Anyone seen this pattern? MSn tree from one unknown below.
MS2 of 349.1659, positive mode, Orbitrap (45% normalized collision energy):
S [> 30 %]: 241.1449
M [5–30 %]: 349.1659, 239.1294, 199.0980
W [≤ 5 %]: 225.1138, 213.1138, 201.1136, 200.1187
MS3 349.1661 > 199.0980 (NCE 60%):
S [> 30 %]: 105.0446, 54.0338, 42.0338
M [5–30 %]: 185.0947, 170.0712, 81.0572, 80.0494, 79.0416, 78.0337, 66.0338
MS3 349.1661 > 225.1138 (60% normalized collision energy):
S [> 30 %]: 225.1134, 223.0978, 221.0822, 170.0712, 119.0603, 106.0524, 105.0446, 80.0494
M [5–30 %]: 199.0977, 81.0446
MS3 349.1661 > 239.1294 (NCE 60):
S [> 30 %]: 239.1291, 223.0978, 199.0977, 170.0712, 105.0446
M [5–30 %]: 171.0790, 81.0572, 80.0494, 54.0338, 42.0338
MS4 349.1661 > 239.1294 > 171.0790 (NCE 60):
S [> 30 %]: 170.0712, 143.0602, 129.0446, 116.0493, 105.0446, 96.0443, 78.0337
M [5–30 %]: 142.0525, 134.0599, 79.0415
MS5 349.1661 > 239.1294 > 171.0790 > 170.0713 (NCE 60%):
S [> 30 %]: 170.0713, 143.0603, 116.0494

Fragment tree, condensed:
C20H21N4O2+ -(C9H10O2)-> C11H11N4+
C20H21N4O2+ -(C7H8O2)-> C13H13N4+
C20H21N4O2+ -(C6H6O2)-> C14H15N4+ -(C4H6N)-> C10H9N3+ -(H)-> C10H8N3+
adduct	[M+H]+
formula	C20H20N4O2
smiles	Cc1cc(N(C)CC2COc3ccccc3O2)nc(-c2cccnc2)n1
